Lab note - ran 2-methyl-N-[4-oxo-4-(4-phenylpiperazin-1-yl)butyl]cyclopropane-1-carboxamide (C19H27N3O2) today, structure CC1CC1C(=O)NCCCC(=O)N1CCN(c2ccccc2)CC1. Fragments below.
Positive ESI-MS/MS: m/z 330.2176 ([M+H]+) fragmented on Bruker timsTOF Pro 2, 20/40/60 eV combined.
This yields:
M/Z	Abund	Ion
83.049	91	C5H7O+
86.060	10	C4H8NO+
87.044	8
106.066	5	C7H8N+
112.076	6	C6H10NO+
118.065	7	C8H8N+
120.081	21	C8H10N+
146.097	7	C10H12N+
147.093	8	C9H11N2+
161.108	18	C10H13N2+
163.124	51	C10H15N2+
168.103	38	C9H14NO2+
230.165	45	C14H20N3+
231.149	100	C14H19N2O+
248.176	9	C14H22N3O+
330.218	93	C19H28N3O2+
CCS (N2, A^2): 184.4
